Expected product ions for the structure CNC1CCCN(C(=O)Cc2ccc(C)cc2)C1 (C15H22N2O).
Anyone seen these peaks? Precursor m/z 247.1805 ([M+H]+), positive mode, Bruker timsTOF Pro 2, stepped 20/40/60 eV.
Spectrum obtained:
strong (>30%): 84.0809 105.0702 216.1389
medium (5-30%): 77.0387 79.0545 247.1812
weak (<5%): 103.0544
CCS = 157.1
